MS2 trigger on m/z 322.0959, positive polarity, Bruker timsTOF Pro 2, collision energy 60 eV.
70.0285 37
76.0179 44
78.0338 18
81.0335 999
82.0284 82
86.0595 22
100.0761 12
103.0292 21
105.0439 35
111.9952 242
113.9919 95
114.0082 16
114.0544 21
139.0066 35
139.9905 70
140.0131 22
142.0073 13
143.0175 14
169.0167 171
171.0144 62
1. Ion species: [M+H]+
2. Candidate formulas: C15H16ClN3O3 (+1.9 ppm), C11H20ClF3NO2P (+4.3 ppm), C11H22Cl2FNO4 (-7.4 ppm); 66 CHNOPSFCl formulas within 10 ppm
3. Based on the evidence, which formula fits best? C15H16ClN3O3
4. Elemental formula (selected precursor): C15H17ClN3O3+
5. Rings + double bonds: 9
6. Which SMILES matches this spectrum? O=C(c1cnc(NCc2ccco2)c(Cl)c1)N1CCOCC1
